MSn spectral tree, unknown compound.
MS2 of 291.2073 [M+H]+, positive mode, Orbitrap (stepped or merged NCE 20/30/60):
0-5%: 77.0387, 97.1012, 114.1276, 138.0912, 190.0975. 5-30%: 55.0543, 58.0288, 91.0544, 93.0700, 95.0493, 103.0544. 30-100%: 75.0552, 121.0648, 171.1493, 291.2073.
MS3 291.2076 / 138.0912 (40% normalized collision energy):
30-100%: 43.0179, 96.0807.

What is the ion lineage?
C17H27N2O2+, minus C9H15NO gives C8H12NO+
What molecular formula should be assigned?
C17H26N2O2
Suggested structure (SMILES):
CC(c1cccc(O)c1)N(C)C(=O)NC1CCCCCC1
